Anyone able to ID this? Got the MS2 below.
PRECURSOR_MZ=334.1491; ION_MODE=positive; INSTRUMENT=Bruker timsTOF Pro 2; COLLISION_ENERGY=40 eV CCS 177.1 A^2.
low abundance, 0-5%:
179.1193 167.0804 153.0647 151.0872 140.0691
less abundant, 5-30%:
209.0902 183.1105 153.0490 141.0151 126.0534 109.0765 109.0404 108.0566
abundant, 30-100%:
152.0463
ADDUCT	[M+H]+
FORMULA	C13H18F3N5O2
GROUPS	methoxy, tertiary amine, urea, piperazine, pyrimidine, trifluoromethyl
SMILES	COc1nccc(NC(=O)N2CCN(CC(F)(F)F)C(C)C2)n1
